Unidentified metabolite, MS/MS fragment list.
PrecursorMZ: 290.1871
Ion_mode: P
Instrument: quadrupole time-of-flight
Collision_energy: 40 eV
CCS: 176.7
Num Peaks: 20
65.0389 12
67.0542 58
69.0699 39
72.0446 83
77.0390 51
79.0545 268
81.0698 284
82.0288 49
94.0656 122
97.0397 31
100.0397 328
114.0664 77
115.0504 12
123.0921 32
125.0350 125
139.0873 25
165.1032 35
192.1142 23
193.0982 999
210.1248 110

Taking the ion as [M+H]+, the neutral mass is 290.1871 - 1.0073 = 289.1798 Da.
10 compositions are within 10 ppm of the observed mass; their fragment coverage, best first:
C16H23N3O2 +2.8 ppm, 100%
C9H23N9S +0.4 ppm, 71%
C13H24FN3O3 -1.2 ppm, 51%
C13H27N3O2S -8.9 ppm, 51%
C16H23N3O2 explains m/z 125.0350 as C5H5N2O2+, a fragment for which C9H23N9S has no subformula.
Given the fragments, C16H23N3O2 is the most plausible formula (+2.8 ppm; RDBE 7).
Fragments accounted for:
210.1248 C10H16N3O2+, loss of C6H8
193.0982 C10H13N2O2+, loss of C6H11N
125.0350 C5H5N2O2+, loss of C11H19N
94.0656 C6H8N+, loss of C10H16N2O2
81.0698 C6H9+, loss of C10H15N3O2
79.0545 C6H7+, loss of C10H17N3O2
72.0446 C3H6NO+, loss of C13H18N2O
Formula C16H23N3O2 - structure O=C(CCc1nnc(C2CCCC2)o1)N1CCC12CCC2.
